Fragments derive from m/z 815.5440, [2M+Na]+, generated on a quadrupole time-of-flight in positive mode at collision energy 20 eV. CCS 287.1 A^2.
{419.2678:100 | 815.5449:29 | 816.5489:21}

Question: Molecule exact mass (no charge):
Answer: 396.2777
Question: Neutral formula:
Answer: C25H36N2O2
Question: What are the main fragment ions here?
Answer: 419.2678 C25H36N2NaO2+
